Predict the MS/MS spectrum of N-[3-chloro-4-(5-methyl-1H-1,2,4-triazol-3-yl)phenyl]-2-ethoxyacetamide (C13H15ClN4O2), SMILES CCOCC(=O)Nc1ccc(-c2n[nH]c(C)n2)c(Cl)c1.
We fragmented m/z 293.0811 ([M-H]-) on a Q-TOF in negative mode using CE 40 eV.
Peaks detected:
(207.045,100),(171.068,91),(198.055,71),(191.002,29),(212.071,27),(129.023,22),(170.060,19),(188.072,16),(115.030,15),(199.063,13),(155.025,13),(179.038,12),(228.067,11),(116.051,10),(208.027,10),(117.046,10)
